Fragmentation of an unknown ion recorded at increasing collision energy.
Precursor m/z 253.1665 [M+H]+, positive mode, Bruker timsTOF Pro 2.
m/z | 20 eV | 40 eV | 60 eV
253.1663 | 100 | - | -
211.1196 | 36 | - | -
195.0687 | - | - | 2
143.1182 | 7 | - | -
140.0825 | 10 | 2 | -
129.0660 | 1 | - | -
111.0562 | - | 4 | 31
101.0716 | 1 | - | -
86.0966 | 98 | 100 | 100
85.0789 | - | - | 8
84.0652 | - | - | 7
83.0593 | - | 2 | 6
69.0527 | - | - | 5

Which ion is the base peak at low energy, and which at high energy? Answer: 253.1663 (C12H21N4O2+) and 86.0966 (C5H12N+), respectively.
Q: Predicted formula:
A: C12H20N4O2
Q: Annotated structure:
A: CC(C)N(C)CC(=O)NCc1nc(C2CC2)no1
